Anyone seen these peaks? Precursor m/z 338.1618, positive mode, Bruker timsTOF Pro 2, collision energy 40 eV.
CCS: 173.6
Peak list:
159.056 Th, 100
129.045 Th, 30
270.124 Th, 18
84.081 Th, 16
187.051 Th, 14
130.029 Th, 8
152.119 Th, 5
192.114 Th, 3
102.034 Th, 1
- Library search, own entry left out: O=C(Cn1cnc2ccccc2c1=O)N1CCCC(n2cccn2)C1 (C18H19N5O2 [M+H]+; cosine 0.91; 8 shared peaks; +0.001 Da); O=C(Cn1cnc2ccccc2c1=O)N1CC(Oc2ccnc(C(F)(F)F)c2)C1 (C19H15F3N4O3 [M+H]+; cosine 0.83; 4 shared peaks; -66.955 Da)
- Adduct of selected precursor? [M+H]+
- What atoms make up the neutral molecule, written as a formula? C18H19N5O2
- How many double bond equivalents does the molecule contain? 12
- Name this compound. 3-(2-oxo-2-{2-[(1H-pyrazol-1-yl)methyl]pyrrolidin-1-yl}ethyl)-3,4-dihydroquinazolin-4-one
- Predicted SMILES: O=C(Cn1cnc2ccccc2c1=O)N1CCCC1Cn1cccn1
